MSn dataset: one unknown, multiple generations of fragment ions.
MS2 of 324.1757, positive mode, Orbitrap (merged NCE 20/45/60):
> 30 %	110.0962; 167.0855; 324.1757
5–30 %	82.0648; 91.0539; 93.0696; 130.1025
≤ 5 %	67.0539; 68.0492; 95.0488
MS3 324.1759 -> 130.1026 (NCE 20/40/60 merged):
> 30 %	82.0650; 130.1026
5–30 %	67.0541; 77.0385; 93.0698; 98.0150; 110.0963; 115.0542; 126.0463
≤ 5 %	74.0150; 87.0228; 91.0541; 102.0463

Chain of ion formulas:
C21H23FNO+ -(C14H10O)-> C7H13FN+
1. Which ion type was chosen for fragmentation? [M+H]+
2. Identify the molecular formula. C21H22FNO
3. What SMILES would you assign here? O=C(Cc1ccc(-c2ccccc2)cc1)N1C2CCC1CC(F)C2
